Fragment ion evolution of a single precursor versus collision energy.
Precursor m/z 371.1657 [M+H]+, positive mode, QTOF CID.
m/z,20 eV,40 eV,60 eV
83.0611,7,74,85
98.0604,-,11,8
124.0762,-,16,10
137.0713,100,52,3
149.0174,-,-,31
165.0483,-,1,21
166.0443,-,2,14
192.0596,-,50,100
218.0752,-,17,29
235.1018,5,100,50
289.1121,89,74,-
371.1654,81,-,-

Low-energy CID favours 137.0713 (C7H9N2O+), whereas high-energy CID favours 192.0596 (C9H10N3S+).
{"fragments": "289.1121 C14H17N4OS+, 235.1018 C11H15N4S+, 218.0752 C11H12N3S+, 192.0596 C9H10N3S+, 166.0443 C7H8N3S+, 149.0174 C7H5N2S+, 137.0713 C7H9N2O+, 124.0762 C7H10NO+", "formula": "C18H22N6OS", "smiles": "Cc1cnn(CCC(=O)N2CCN(c3ncnc4sc(C)cc34)CC2)c1", "name": "3-(4-methyl-1H-pyrazol-1-yl)-1-(4-{6-methylthieno[2,3-d]pyrimidin-4-yl}piperazin-1-yl)propan-1-one"}
